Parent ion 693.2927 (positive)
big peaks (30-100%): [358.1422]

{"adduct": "[2M+Na]+", "formula": "C21H21NO3", "fragments": "358.1422 C21H21NNaO3+", "groups": "carboxylic acid, amide, benzene ring", "smiles": "O=C(CC1(C(=O)O)Cc2ccccc2C1)Nc1ccc2c(c1)CCC2", "name": "2-{[(2,3-dihydro-1H-inden-5-yl)carbamoyl]methyl}-2,3-dihydro-1H-indene-2-carboxylic acid", "instrument": "Bruker timsTOF Pro 2", "collision_energy": "20 eV", "ccs": "263.3"}
